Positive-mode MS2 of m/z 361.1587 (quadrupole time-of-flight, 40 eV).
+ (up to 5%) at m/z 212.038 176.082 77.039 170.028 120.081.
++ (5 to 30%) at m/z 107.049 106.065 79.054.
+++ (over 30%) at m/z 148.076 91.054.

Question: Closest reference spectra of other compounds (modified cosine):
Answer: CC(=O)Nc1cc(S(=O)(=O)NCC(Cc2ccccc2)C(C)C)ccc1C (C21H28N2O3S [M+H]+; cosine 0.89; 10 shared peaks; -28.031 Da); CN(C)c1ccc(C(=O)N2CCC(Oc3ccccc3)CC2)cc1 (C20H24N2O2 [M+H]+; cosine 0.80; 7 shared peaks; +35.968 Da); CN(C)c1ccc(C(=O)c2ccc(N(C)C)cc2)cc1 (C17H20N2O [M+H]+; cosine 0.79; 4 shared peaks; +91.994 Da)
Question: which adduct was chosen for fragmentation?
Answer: [M+H]+
Question: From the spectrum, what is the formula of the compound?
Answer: C19H24N2O3S
Question: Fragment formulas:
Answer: 212.038 C9H10NO3S+, 170.028 C7H8NO2S+, 148.076 C9H10NO+, 106.065 C7H8N+, 91.054 C7H7+, 79.054 C6H7+, 77.039 C6H5+
Question: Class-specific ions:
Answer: 91.054 = benzyl/tropylium; 77.039 = phenyl
Question: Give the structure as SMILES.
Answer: CC(=O)Nc1cc(S(=O)(=O)NC(C)CCc2ccccc2)ccc1C
